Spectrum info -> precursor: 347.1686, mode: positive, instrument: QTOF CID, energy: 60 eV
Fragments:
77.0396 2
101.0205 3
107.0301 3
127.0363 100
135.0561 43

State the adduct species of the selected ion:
[M+H]+
Monoisotopic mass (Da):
346.1605
What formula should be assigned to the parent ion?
C18H21F2N4O+
Deduce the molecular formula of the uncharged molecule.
C18H20F2N4O
Compute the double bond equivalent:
10
What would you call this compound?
N-({1-[(2,5-difluorophenyl)methyl]azetidin-2-yl}methyl)-1H,4H,5H,6H-cyclopenta[c]pyrazole-3-carboxamide
Write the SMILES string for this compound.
O=C(NCC1CCN1Cc1cc(F)ccc1F)c1n[nH]c2c1CCC2
